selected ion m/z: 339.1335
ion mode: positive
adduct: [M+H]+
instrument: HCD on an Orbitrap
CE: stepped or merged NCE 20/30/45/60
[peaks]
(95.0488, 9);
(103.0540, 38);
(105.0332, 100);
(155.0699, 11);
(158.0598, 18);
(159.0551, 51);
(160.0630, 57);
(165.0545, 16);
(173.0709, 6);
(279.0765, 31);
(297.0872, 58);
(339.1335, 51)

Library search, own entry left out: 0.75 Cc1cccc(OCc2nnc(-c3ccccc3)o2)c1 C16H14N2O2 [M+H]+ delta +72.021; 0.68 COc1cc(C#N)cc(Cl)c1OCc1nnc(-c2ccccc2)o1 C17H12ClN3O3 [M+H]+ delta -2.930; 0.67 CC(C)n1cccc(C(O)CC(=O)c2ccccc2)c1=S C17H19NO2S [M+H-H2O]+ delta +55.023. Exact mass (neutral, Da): 338.1267. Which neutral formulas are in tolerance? C11H22N4O6S (+0.6 ppm), C19H18N2O4 (-1.3 ppm), C9H20Cl2N10 (+3.8 ppm), C12H23FN4O2S2 (+4.7 ppm); 34 CHNOPSFCl formulas within 5 ppm. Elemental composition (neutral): C19H18N2O4. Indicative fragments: 105.0332 = benzoyl. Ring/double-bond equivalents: 12. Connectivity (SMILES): CCCOC(=O)c1ccc(OCc2nnc(-c3ccccc3)o2)cc1. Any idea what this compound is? propyl 4-[(5-phenyl-1,3,4-oxadiazol-2-yl)methoxy]benzoate.
